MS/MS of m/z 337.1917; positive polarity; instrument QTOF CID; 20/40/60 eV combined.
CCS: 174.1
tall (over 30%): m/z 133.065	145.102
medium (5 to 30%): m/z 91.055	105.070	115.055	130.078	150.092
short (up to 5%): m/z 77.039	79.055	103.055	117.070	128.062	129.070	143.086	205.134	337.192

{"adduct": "[M+H]+", "candidate_formulas": "C21H24N2O2 (+1.9 ppm), C13H25F5N2O2 (+2.4 ppm), C11H22F2N8O2 (+3.1 ppm), C13H29ClN6S (-5.6 ppm), C19H23F3N2 (+9.2 ppm); 31 CHNOPSFCl formulas within 10 ppm", "formula": "C21H24N2O2", "diagnostic_ions": "91.055 = benzyl/tropylium, 77.039 = phenyl", "smiles": "Cc1ccc2c(c1)C(NC(=O)NC1c3ccccc3CC1O)CCC2"}
